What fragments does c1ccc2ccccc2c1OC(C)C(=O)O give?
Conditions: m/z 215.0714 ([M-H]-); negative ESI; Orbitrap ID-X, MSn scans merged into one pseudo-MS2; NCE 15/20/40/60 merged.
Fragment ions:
mz,intensity,formula
41.0031,87,C2HO-
115.0553,107,C9H7-
143.0499,999,C10H7O-
171.0811,55,C12H11O-
